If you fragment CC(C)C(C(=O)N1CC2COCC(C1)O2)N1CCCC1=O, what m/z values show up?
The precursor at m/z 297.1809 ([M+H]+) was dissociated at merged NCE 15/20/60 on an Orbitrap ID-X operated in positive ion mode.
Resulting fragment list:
55.0541  6%
69.0333  15%
72.0805  8%
86.0598  27%
98.0598  15%
140.1069  91%
168.1021  100%
297.1806  10%
